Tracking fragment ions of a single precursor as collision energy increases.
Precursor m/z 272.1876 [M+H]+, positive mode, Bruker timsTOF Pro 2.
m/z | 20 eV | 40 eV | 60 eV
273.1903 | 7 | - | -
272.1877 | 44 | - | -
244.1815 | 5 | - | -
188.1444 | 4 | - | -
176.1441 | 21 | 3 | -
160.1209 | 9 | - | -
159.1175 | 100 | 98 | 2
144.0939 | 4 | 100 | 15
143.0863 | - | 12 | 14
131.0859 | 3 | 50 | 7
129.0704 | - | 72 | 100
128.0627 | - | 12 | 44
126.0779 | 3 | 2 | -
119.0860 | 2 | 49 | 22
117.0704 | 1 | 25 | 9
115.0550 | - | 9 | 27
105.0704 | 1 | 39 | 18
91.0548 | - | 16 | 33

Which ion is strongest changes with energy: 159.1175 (C12H15+) at the low end, 129.0704 (C10H9+) at the high end.
FORMULA	C15H21N5
SMILES	Cc1cccc(C2CCCN2Cc2nnn(C)n2)c1C
NAME	5-{[2-(2,3-dimethylphenyl)pyrrolidin-1-yl]methyl}-2-methyl-2H-1,2,3,4-tetrazole
